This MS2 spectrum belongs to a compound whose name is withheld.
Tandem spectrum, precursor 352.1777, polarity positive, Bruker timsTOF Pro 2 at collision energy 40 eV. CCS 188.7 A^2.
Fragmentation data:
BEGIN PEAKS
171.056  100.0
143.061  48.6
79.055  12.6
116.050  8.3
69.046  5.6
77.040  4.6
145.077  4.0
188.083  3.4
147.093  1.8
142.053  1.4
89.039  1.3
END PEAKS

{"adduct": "[M+H]+", "formula": "C19H21N5O2", "smiles": "O=C(NC1CC(Cn2cccn2)CC1O)c1cccc(-c2ccn[nH]2)c1"}
